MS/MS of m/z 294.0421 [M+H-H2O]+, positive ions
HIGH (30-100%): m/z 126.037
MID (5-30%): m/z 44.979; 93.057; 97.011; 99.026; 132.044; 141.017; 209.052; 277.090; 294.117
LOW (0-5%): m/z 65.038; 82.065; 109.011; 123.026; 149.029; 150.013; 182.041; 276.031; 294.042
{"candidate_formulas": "C14H14FNO2S2 (+1.3 ppm), C7H11F5N3O3P (-1.4 ppm), C10H15Cl2F4NO (-4.2 ppm), C17H13NOS2 (+4.9 ppm); 32 CHNOPSFCl formulas within 5 ppm", "formula": "C14H14FNO2S2", "fragments": "141.017 C7H6FS+, 126.037 C6H8NS+, 99.026 C5H7S+", "smiles": "c1cscc1C(O)CNC(=O)CSc1ccc(F)cc1", "instrument": "Orbitrap ID-X", "collision_energy": "merged NCE 20/30/60"}
